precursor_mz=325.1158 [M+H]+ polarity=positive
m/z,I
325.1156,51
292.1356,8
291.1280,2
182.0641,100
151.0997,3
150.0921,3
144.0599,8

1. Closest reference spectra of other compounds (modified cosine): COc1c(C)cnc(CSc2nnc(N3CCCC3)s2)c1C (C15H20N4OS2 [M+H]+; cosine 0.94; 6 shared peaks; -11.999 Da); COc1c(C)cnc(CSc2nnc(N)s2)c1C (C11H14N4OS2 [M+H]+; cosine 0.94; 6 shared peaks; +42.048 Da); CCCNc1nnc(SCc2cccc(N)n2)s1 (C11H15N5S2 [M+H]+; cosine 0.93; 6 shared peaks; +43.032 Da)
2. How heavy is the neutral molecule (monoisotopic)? 324.1079
3. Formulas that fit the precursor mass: C14H20N4OS2 (+2.1 ppm), C11H18F6N2S (-3.0 ppm), C12H22FN2O3PS (+3.8 ppm), C16H18F2N2OS (-7.0 ppm), C14H14F6N2 (+7.4 ppm); 61 CHNOPSFCl formulas within 10 ppm
4. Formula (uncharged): C14H20N4OS2
5. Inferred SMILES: C(Sc1nnc(NCCC)s1)c1ncc(C)c(OC)c1C
6. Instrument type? Bruker timsTOF Pro 2
7. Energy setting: 20 eV
8. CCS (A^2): 177.6
